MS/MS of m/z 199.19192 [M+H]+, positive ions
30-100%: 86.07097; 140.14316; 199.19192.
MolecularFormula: C10H22N4. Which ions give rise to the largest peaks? 140.14316 C9H18N+, 86.07097 C3H8N3+. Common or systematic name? guanethidine sulfate. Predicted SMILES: C1CCCCN(CCN=C(N)N)CC1. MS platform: Orbitrap ID-X. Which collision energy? 20% (normalized).
